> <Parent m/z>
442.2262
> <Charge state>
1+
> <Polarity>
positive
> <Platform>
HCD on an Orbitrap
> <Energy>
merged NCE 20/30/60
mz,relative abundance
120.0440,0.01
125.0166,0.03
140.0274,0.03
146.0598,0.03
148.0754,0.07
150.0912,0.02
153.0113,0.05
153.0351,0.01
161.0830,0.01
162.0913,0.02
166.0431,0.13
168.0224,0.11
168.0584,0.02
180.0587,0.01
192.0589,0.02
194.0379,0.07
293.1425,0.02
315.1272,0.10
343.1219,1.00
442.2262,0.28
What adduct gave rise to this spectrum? [M+H]+. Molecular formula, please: C23H31N5O2S. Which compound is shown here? N-CYCLOHEXYL-2-({6-[4-(2-METHOXYPHENYL)PIPERAZIN-1-YL]PYRIMIDIN-4-YL}SULFANYL)ACETAMIDE. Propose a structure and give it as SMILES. COc1ccccc1N1CCN(c2cc(SCC(=O)NC3CCCCC3)ncn2)CC1.
